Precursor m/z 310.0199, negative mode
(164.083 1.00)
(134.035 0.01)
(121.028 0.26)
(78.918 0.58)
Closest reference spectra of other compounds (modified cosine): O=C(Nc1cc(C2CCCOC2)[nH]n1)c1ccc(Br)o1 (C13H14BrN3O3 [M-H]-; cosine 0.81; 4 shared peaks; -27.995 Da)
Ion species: [M-H]-
Top-ranked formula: C12H14BrN3O2
Structure, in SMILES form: c1cc(C(=O)Nc2cc(CCCC)n[nH]2)oc1Br
Instrument: Bruker timsTOF Pro 2
Which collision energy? 40 eV
Collision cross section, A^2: 169.1
